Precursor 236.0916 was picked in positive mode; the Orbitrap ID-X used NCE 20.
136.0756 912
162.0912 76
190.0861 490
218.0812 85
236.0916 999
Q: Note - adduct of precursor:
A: [M+H]+
Q: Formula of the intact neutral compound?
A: C12H13NO4
Q: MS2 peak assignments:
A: 218.0812 C12H12NO3+; 190.0861 C11H12NO2+; 136.0756 C8H10NO+
Q: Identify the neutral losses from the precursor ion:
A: H2O (water) to 218.0812; CH2O2 (formic acid (or H2O + CO)) to 190.0861
Q: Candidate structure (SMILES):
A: COc1ccccc1N1CC(C(=O)O)CC1=O
